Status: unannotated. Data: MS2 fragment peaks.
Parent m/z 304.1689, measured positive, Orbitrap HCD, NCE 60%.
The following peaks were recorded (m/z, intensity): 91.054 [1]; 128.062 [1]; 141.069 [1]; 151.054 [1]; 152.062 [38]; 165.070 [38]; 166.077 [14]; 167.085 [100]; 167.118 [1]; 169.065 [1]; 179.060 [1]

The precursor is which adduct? [M+H]+
What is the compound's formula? C21H21NO
Structure, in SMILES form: COc1ccccc1CNC(c1ccccc1)c1ccccc1
